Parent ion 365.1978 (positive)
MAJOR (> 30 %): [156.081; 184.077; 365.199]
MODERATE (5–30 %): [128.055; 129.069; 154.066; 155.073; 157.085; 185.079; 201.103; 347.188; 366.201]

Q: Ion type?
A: [M+H]+
Q: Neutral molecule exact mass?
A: 364.1899
Q: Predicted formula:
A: C21H24N4O2
Q: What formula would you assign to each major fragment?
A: 347.188 C21H23N4O+; 184.077 C12H10NO+; 156.081 C11H10N+; 155.073 C11H9N+; 154.066 C11H8N+
Q: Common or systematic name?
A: rac-3-ethyl-N-[(1R,2R)-2-hydroxy-4-[(1H-pyrazol-1-yl)methyl]cyclopentyl]quinoline-4-carboxamide
Q: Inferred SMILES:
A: CCc1cnc2ccccc2c1C(=O)NC1CC(Cn2cccn2)CC1O
Q: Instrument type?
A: Bruker timsTOF Pro 2
Q: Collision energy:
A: 20/40/60 eV combined
Q: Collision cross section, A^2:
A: 185.6
